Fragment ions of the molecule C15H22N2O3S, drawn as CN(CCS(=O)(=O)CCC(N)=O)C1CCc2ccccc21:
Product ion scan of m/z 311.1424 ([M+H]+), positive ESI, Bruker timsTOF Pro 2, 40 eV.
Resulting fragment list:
- Abundant (30-100%): 117.0704 [C9H9+]
- Less abundant (5-30%): 91.0546 [C7H7+]	115.0549 [C9H7+]	124.0432 [C3H10NO2S+]
- Low abundance (0-5%): 106.0325 [C3H8NOS+]
CCS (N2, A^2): 168.1
